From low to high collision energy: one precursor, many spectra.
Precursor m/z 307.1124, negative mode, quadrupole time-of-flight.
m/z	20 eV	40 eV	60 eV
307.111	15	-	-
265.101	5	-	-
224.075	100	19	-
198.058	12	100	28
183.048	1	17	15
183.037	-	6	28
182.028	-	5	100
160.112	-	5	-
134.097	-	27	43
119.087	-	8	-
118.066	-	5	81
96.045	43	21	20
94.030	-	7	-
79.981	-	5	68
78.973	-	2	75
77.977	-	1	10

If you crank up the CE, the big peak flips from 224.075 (C11H14NO2S-) to 182.028 (C8H8NO2S-).
adduct	[M-H]-
fragments	224.075 C11H14NO2S-; 198.058 C9H12NO2S-; 183.048 C9H11O2S-; 183.037 C8H9NO2S-; 182.028 C8H8NO2S-; 96.045 C5H6NO-; 79.981 H2NO2S-; 78.973 HNO2S-
formula	C15H20N2O3S
smiles	C#CCNC(=O)CCNS(=O)(=O)c1ccc(C(C)C)cc1
